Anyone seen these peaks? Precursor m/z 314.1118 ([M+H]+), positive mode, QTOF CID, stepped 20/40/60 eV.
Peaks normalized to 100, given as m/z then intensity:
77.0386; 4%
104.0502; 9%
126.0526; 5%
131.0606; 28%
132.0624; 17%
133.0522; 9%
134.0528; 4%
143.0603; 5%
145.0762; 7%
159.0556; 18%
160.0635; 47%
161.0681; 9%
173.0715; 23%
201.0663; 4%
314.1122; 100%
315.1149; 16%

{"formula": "C14H14F3N3O2", "groups": "amide, benzene ring, pyrazole, trifluoromethyl", "smiles": "CN(CC(F)(F)F)C(=O)COc1ccc(-n2cccn2)cc1"}
